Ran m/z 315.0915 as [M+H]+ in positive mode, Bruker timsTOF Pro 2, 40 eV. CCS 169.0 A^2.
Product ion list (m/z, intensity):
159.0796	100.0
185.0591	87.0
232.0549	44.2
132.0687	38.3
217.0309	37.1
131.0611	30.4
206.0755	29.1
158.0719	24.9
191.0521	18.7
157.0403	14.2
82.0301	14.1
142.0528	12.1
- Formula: C15H14N4O2S
- In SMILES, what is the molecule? CSc1cnn(-c2ccccc2)c1NC(=O)Cc1ccon1
